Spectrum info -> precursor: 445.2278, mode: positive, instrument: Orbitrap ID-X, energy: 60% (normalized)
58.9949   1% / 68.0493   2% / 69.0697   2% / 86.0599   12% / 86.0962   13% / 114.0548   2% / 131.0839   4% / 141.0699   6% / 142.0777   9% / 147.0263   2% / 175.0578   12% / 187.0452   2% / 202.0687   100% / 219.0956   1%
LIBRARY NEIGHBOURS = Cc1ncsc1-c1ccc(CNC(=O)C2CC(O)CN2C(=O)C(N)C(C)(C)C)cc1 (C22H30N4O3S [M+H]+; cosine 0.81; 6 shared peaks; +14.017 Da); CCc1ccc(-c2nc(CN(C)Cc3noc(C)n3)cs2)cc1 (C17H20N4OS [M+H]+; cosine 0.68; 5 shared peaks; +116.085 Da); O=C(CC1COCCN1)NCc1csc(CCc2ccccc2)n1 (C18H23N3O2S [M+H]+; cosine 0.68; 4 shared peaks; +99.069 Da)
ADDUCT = [M+H]+
FORMULA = C23H32N4O3S
SMILES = Cc1ncsc1-c1ccc(C(C)NC(=O)C2CC(O)CN2C(=O)C(N)C(C)(C)C)cc1
NAME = E3 ligase Ligand 1A
